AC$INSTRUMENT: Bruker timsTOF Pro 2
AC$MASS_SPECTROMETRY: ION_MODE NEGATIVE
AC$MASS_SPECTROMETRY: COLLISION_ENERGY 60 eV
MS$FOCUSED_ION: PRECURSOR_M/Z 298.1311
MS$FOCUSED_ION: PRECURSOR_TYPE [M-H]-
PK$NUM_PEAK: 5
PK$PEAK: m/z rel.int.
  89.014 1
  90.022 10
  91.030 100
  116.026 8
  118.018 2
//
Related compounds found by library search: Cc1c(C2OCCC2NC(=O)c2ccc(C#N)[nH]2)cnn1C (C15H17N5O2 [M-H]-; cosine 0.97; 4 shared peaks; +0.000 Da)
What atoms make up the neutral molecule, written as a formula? C15H17N5O2
What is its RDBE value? 10
Molecular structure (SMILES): CCn1cc(C2OCCC2NC(=O)c2c[nH]c(C#N)c2)cn1
